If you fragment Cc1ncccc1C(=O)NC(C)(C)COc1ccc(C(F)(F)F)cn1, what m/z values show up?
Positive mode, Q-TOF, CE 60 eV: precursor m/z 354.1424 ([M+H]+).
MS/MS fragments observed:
mz_array = [65.039, 92.050, 94.066, 119.061, 120.045, 137.071, 146.022, 191.118]
intensity_array = [4, 100, 5, 23, 46, 17, 2, 2]
assignment = ["", "", "", "C7H7N2+", "C7H6NO+", "C7H9N2O+", "C6H3F3N+", "C11H15N2O+"]
